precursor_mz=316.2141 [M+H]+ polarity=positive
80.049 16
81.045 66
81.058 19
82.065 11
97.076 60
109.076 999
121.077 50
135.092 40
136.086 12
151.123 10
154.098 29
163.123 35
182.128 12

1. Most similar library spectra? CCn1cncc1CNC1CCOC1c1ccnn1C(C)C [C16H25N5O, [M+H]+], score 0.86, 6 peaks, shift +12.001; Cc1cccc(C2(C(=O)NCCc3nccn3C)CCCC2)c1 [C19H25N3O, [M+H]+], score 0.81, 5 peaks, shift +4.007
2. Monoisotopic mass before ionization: 315.2059
3. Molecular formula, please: C17H25N5O
4. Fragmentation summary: 135.092 C8H11N2+, 121.077 C7H9N2+, 109.076 C6H9N2+, 97.076 C5H9N2+, 81.045 C4H5N2+
5. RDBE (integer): 8
6. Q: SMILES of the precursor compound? Cc1c(CNC2CCOC2c2cnn(CC3CC3)c2)cnn1C
7. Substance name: (2R,3S)-2-[1-(cyclopropylmethyl)-1H-pyrazol-4-yl]-N-[(1,5-dimethyl-1H-pyrazol-4-yl)methyl]oxolan-3-amine
8. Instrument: Bruker timsTOF Pro 2
9. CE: 40 eV
10. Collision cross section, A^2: 171.9
